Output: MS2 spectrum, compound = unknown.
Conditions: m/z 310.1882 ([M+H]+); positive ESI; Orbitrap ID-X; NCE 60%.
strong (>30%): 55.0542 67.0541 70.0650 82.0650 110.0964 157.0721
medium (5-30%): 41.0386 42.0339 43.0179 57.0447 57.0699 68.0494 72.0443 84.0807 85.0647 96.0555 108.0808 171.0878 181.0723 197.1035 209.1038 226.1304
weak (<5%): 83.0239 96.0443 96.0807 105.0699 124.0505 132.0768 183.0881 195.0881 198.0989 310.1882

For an [M+H]+ ion, the uncharged species has mass 310.1882 - 1.0073 = 309.1809 Da.
Formula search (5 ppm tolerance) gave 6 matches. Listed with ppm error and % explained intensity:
C11H24FN5O4 -1.0 ppm, 73%
C12H28N3O4P -2.7 ppm, 73%
C14H23N5O3 +2.7 ppm, 96%
C13H28ClN3O3 -3.2 ppm, 44%
C12H25F2N5S +3.4 ppm, 72%
C14H23N5O3 accounts for the largest share of fragment intensity and is selected (+2.7 ppm, RDBE 6).
Assigned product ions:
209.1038 C9H13N4O2+, loss of C5H11NO
181.0723 C7H9N4O2+, loss of C7H15NO
157.0721 C5H9N4O2+, loss of C9H15NO
110.0964 C7H12N+, loss of C7H12N4O3
82.0650 C5H8N+, loss of C9H16N4O3
70.0650 C4H8N+, loss of C10H16N4O3; pyrrolinium (proline/pyrrolidine immonium)
67.0541 C5H7+, loss of C9H17N5O3
55.0542 C4H7+, loss of C10H17N5O3
43.0179 C2H3O+, loss of C12H21N5O2
Thus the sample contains 4,6-dimethoxy-N-[1-(oxan-4-yl)pyrrolidin-3-yl]-1,3,5-triazin-2-amine (C14H23N5O3), drawn as COc1nc(NC2CCN(C3CCOCC3)C2)nc(OC)n1.
